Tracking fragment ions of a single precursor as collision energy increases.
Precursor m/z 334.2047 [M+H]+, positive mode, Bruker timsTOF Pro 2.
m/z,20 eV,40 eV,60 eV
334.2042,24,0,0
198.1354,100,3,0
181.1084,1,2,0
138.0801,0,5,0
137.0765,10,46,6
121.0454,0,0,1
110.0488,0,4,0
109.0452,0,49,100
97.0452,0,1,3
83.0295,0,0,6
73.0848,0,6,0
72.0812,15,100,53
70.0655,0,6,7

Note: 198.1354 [C8H16N5O+] is the top peak at low CE, replaced by 109.0452 [C7H6F+] once the energy is high.
- Propose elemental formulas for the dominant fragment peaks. 198.1354 C8H16N5O+, 137.0765 C9H10F+, 109.0452 C7H6F+, 72.0812 C4H10N+
- Which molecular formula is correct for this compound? C17H24FN5O
- Name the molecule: 3-{1-[2-(dimethylamino)ethyl]-1H-pyrazol-3-yl}-1-[2-(3-fluorophenyl)propan-2-yl]urea
- Structure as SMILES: CN(C)CCn1ccc(NC(=O)NC(C)(C)c2cccc(F)c2)n1
